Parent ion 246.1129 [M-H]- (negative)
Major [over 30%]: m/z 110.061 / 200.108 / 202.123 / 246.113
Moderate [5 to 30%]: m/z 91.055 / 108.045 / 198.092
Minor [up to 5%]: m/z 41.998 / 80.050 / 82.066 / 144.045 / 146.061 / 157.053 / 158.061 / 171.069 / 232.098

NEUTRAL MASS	247.1208
FORMULA	C14H17NO3
FRAGMENTS	202.123 C13H16NO-; 200.108 C13H14NO-; 198.092 C13H12NO-; 110.061 C6H8NO-; 108.045 C6H6NO-
DIAGNOSTIC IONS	41.998 = cyanate
GROUPS	carboxylic acid, amide, benzene ring, piperidine
SMILES	Cc1ccc(C(=O)N2CCCCC2C(=O)O)cc1
NAME	1-(4-METHYLBENZOYL)PIPERIDINE-2-CARBOXYLIC ACID
INSTRUMENT	Orbitrap ID-X, MSn scans merged into one pseudo-MS2
COLLISION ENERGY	NCE 20/30/40/60 merged
